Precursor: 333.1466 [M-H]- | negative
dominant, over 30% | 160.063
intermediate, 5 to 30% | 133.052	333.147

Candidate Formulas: C18H18N6O (-1.0 ppm), C9H24ClFN6O4 (+2.1 ppm), C20H27ClS (+5.0 ppm); 47 CHNOPSFCl formulas within 10 ppm
Formula: C18H18N6O
Fragments: 160.063 C7H6N5-
Smiles: O=C(NCc1ccc(C2CC2)cc1)Nc1cccnc1-n1cncn1
Name: 3-[(4-cyclopropylphenyl)methyl]-1-[2-(1H-1,2,4-triazol-1-yl)pyridin-3-yl]urea
Instrument: Bruker timsTOF Pro 2
Collision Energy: 20 eV
Ccs: 209.2
